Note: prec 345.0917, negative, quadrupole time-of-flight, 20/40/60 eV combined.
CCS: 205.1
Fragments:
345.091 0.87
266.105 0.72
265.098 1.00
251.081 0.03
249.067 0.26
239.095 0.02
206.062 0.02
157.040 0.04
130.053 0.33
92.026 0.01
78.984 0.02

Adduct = [M-H]-
Formula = C17H18N2O4S
Precursor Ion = C17H17N2O4S-
Fragments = 265.098 C16H13N2O2-, 251.081 C15H11N2O2-, 249.067 C15H9N2O2-, 157.040 C9H5N2O-, 130.053 C8H6N2-
Groups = amide, methoxy, aniline nitrogen, sulfonamide, benzene ring
Smiles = COc1ccc(C(=O)Nc2cccc3c2CCN3S(C)(=O)=O)cc1
